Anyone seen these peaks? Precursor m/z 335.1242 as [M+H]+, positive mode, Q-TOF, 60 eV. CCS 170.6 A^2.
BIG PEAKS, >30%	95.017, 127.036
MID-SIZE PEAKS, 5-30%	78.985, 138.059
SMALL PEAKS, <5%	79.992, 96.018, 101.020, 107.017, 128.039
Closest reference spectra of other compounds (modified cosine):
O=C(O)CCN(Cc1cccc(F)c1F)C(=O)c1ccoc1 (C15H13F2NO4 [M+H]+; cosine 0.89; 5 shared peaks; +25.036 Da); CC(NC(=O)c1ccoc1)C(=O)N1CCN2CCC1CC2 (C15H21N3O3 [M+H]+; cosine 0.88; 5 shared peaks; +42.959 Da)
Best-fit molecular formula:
C14H20F2N2O3S
What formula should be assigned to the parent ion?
C14H21F2N2O3S+
Structural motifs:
sulfone; urea; benzene ring; aryl fluoride
Proposed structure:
CC(CNC(=O)N(C)CCS(C)(=O)=O)c1ccc(F)c(F)c1
